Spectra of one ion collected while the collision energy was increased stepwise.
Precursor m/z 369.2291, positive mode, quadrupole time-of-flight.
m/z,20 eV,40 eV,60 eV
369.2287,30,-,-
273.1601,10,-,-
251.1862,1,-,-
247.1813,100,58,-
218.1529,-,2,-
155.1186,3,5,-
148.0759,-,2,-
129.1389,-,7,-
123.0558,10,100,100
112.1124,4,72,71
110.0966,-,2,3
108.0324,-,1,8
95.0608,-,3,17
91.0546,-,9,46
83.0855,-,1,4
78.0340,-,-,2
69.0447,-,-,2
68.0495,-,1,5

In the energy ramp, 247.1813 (C15H23N2O+) starts as the base peak and 123.0558 (C6H7N2O+) ends as it.
{"adduct": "[M+H]+", "formula": "C21H28N4O2", "smiles": "CCc1[nH]ncc1C(=O)N1CC(C)C(CCNC(=O)Cc2ccccc2)C1"}
